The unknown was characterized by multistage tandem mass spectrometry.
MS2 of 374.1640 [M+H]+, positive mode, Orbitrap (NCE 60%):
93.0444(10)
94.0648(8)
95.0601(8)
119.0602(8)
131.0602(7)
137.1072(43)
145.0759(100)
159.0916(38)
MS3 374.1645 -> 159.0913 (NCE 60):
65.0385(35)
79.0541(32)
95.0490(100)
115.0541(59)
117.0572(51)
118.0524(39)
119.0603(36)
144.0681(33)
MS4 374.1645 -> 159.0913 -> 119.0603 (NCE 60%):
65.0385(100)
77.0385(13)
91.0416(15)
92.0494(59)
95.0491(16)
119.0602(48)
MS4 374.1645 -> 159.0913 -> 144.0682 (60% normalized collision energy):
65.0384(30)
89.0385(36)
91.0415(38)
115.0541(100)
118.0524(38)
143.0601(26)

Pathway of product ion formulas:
C18H24N5O2S+ -(C8H13N3O2S)-> C10H11N2+ -(C3H4)-> C7H7N2+
C18H24N5O2S+ -(C8H13N3O2S)-> C10H11N2+ -(CH3)-> C9H8N2+
Q: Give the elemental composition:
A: C18H23N5O2S
Q: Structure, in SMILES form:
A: Cn1nc2c(c1S(=O)(=O)NCCc1nn(C)c3ccccc13)CCCC2
